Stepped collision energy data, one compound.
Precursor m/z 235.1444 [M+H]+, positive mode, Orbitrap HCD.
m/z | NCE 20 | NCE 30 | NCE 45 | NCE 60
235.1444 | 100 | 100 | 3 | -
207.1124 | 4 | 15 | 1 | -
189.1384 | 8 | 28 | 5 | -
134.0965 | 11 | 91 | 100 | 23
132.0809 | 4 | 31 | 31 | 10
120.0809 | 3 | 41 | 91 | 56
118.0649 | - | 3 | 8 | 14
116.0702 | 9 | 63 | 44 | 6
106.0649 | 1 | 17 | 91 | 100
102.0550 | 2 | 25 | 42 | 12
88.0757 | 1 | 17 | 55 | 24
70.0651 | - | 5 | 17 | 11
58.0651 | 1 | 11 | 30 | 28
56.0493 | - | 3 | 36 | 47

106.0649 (C7H8N+) becomes the base peak at high energy, while 235.1444 (C13H19N2O2+) holds that role at low energy.
Give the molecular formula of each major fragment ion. 207.1124 C11H15N2O2+, 189.1384 C12H17N2+, 134.0965 C9H12N+, 132.0809 C9H10N+, 120.0809 C8H10N+, 118.0649 C8H8N+, 116.0702 C5H10NO2+, 106.0649 C7H8N+. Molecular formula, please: C13H18N2O2. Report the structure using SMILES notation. N1(CC(=O)O)CCCN(c2ccccc2)CC1.
